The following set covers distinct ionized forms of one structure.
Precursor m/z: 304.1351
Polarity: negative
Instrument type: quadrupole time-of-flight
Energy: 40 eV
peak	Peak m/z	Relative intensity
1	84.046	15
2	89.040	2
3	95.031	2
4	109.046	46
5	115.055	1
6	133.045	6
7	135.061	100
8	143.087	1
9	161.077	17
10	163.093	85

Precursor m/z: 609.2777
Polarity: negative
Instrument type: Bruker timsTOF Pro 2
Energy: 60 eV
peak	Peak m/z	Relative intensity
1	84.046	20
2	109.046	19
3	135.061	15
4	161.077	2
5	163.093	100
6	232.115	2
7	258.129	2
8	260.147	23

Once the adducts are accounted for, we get 305.1424 from 304.1351 as [M-H]-, 305.1425 from 609.2777 as [2M-H]-.
Question: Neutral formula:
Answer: C17H20FNO3
Question: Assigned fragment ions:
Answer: from the [2M-H]- precursor, 163.093 C11H12F-; 135.061 C9H8F-; 109.046 C7H6F-; 84.046 C4H6NO-
Question: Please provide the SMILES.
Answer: O=C(O)C1(C(=O)N2CCC(Cc3cccc(F)c3)CC2)CC1
